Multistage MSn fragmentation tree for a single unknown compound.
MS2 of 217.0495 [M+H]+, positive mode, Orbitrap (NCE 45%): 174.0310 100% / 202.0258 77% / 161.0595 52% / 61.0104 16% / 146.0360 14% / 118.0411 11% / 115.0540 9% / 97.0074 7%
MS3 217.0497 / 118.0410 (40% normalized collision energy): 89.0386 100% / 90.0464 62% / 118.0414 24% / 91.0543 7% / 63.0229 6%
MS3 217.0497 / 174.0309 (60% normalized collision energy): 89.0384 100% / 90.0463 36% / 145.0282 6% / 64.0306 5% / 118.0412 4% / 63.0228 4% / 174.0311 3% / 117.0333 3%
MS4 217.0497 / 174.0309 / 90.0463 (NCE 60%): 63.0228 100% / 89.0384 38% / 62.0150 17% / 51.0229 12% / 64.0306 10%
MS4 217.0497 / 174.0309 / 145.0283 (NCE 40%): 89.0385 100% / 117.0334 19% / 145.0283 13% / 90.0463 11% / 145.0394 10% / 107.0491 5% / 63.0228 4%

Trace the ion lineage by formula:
C12H9O4+, minus C2H3O gives C10H6O3+, minus CHO gives C9H5O2+
Q: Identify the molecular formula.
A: C12H8O4
Q: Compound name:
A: methoxsalen
Q: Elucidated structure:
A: COc1c2occc2cc2ccc(=O)oc12
